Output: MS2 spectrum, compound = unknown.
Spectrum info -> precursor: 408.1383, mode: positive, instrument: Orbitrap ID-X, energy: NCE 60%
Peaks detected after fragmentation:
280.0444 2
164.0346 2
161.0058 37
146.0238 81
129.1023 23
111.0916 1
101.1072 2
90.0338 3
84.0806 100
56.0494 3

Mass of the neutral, [M+H]+ basis: 408.1383 - 1.0073 = 407.1310 Da
Mass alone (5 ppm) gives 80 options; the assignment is C22H21N3O3S, error +1.6 ppm, RDBE 14.
Here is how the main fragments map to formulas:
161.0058 C9H5OS+, loss of C13H17N3O2
146.0238 C8H4NO2+, loss of C14H18N2OS
129.1023 C6H13N2O+, loss of C16H9NO2S
90.0338 C6H4N+, loss of C16H18N2O3S
84.0806 C5H10N+, loss of C17H12N2O3S
56.0494 C3H6N+, loss of C19H16N2O3S
Assign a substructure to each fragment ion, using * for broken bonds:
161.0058 *C(=O)c1cc2ccccc2s1
146.0238 *C(=O)Nc1ccccc1C(*)=O
129.1023 *NC1CCCCNC1=O
90.0338 *Nc1ccccc1*
Ontology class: Organoheterocyclic compounds > Benzothiophenes > 1-benzothiophenes
Compound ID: ANA-12; molecular formula C22H21N3O3S; SMILES O=C(Nc1ccccc1C(=O)NC1CCCCNC1=O)c1cc2ccccc2s1
